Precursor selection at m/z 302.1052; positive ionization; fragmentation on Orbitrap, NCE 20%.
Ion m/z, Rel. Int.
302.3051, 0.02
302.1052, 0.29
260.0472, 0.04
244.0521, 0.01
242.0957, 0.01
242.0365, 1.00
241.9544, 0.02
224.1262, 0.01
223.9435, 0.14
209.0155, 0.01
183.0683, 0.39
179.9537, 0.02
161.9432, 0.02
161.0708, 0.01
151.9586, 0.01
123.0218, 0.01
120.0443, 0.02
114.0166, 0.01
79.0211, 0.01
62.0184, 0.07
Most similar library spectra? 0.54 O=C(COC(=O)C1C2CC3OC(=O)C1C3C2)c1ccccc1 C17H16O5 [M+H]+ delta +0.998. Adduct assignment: [M+H]+. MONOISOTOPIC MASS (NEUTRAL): 301.0982. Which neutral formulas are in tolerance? C16H16ClN3O (-0.9 ppm), C14H20FNOS2 (+3.0 ppm), C12H17FN3O3P (-4.1 ppm); 15 CHNOPSFCl formulas within 5 ppm. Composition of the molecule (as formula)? C16H16ClN3O. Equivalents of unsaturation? 10. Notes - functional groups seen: lactam; aniline nitrogen; benzene ring; aryl chloride. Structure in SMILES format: CN1C(=O)c2ccccc2NC(c2ccccc2Cl)N1C.
